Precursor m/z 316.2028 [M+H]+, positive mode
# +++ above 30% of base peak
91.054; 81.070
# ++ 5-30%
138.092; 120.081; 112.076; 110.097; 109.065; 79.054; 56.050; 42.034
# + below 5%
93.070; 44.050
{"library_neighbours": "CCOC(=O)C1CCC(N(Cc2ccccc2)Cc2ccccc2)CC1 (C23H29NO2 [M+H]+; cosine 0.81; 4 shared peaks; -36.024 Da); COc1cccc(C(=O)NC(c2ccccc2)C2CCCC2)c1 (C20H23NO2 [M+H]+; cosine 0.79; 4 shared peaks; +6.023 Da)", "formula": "C18H25N3O2", "diagnostic_ions": "91.054 = benzyl/tropylium", "smiles": "CN(Cc1ccccc1)C(=O)CNC(=O)C1CC12CCNCC2", "instrument": "Orbitrap ID-X", "collision_energy": "NCE 60"}
